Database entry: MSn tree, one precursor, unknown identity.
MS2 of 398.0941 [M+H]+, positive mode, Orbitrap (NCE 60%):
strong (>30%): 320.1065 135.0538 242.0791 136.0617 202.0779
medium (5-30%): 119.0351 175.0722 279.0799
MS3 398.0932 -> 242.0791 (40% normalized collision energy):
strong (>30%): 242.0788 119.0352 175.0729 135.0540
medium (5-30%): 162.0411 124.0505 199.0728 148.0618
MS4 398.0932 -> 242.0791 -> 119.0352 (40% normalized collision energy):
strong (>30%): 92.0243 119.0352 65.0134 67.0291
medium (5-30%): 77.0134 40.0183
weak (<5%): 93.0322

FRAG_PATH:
C18H14ClFN7O+ -(C8H6ClF)-> C10H8N7O+ -(C5H5N3O)-> C5H3N4+
Formula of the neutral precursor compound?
C18H13ClFN7O
Annotation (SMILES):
Cc1nn(-c2ncnc3nc[nH]c23)c2c1C(c1ccc(F)cc1Cl)CC(=O)N2
Annotated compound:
TM-N1324
